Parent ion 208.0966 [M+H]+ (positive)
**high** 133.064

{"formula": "C11H13NO3", "rdbe": "6", "name": "3,4-Dimethylhippuric acid", "smiles": "Cc1ccc(C(=O)NCC(=O)O)cc1C", "instrument": "Orbitrap ID-X", "collision_energy": "15% (normalized)"}
